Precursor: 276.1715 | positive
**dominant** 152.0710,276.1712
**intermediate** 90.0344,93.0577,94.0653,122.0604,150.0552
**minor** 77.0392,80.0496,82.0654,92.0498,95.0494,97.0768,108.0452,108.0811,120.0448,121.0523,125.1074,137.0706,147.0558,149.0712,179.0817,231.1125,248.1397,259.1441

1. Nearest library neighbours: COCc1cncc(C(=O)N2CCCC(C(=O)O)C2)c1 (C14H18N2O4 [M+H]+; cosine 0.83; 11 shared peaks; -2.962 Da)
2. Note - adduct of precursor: [M+H]+
3. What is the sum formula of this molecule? C15H21N3O2
4. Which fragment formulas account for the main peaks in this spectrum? 152.0710 C8H10NO2+; 150.0552 C8H8NO2+; 122.0604 C7H8NO+; 94.0653 C6H8N+; 93.0577 C6H7N+
5. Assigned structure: COCc1cncc(C(=O)N2CC(N)C3(CCC3)C2)c1
6. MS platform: Bruker timsTOF Pro 2
7. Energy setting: stepped 20/40/60 eV
8. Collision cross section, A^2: 173.2
